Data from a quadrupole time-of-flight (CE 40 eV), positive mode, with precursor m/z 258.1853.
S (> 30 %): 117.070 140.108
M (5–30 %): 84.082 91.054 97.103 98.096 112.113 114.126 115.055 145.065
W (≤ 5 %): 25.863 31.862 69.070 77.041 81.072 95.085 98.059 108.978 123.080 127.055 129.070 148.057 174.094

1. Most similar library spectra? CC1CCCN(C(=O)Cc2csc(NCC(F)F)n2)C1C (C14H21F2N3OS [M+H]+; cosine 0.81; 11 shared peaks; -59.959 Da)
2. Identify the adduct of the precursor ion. [M+H-NH3]+
3. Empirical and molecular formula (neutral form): C17H26N2O
4. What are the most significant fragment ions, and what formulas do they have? 140.108 C8H14NO+; 117.070 C9H9+; 115.055 C9H7+; 91.054 C7H7+; 84.082 C5H10N+
5. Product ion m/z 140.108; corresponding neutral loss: C9H10
6. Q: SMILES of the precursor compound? CC1CCCN(C(=O)CCC(N)c2ccccc2)C1C
